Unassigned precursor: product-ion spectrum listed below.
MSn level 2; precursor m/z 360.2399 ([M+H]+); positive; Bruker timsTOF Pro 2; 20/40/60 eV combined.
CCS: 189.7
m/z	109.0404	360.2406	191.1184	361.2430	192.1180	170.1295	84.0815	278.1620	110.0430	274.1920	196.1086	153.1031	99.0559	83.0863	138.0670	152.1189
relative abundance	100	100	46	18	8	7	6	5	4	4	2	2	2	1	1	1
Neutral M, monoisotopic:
359.2321
What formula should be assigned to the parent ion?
C19H30N5O2+
MS2 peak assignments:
191.1184 C11H15N2O+, 170.1295 C8H16N3O+, 109.0404 C5H5N2O+
Give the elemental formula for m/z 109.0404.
C5H5N2O+
Loss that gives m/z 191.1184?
C8H15N3O
Which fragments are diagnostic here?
84.0815 = tetrahydropyridinium (piperidine type)
Molecular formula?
C19H29N5O2
Sum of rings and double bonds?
8
Groups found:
amide, urea, piperidine, pyrazole
Putative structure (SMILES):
Cc1cc(C(=O)N2CCCC(N3CCNC3=O)C2)nn1C1CCCCC1
